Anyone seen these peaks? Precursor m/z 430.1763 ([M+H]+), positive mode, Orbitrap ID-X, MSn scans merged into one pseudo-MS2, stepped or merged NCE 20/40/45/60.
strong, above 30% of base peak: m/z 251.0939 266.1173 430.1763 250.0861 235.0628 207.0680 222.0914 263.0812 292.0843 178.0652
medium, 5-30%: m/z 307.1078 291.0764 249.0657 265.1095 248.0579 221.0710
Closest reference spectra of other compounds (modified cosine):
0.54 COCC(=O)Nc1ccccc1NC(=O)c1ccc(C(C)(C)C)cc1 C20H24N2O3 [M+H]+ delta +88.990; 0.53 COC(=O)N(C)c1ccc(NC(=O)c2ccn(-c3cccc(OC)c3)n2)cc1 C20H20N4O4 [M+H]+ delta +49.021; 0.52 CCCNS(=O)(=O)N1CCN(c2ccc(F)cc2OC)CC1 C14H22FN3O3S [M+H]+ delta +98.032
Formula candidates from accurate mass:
C25H23N3O4 (+0.4 ppm), C12H28ClN9O4S (+3.9 ppm), C18H25F6N3S (+3.9 ppm); 80 CHNOPSFCl formulas within 5 ppm
What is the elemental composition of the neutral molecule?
C25H23N3O4
What's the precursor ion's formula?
C25H24N3O4+
Major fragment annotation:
266.1173 C17H16NO2+, 251.0939 C16H13NO2+, 250.0861 C16H12NO2+
What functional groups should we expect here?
amide, methoxy, benzene ring, pyridine, furan
Inferred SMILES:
COc1ccc(-c2cc(C(=O)NN=C(C)c3ccc(C)o3)c3ccccc3n2)c(OC)c1
